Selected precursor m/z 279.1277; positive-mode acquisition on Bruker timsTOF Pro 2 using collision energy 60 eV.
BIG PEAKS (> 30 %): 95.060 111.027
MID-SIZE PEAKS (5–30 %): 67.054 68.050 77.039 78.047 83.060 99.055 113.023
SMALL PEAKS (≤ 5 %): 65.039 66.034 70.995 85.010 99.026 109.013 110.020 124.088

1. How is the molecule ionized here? [M+H]+
2. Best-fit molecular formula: C13H18N4OS
3. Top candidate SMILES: c1c(CN(C)C(=O)NCc2sccc2C)cnn1C
4. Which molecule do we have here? 3-methyl-3-[(1-methyl-1H-pyrazol-4-yl)methyl]-1-[(3-methylthiophen-2-yl)methyl]urea
